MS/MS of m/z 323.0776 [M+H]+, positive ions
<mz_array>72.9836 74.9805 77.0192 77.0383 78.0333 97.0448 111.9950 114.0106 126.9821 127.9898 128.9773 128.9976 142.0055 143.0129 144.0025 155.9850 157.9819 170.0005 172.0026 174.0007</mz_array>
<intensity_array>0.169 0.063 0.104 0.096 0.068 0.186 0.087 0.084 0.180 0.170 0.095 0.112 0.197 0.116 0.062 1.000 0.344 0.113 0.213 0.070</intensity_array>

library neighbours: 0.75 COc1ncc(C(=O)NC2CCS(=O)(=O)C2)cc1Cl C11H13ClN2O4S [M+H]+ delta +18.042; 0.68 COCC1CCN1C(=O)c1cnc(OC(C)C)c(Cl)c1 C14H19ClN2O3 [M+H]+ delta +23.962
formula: C13H14ClF3N2O2
precursor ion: C13H15ClF3N2O2+
smiles: COc1ncc(C(=O)NC(C)(C2CC2)C(F)(F)F)cc1Cl
name: 5-chloro-N-(2-cyclopropyl-1,1,1-trifluoropropan-2-yl)-6-methoxypyridine-3-carboxamide
instrument: Bruker timsTOF Pro 2
collision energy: 60 eV
ccs: 172.6
